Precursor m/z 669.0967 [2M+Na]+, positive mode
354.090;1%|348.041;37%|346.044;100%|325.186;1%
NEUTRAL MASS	323.0536
FORMULA	C13H13ClF3NO3
INSTRUMENT	Bruker timsTOF Pro 2
COLLISION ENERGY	20/40/60 eV combined
CCS	246.2
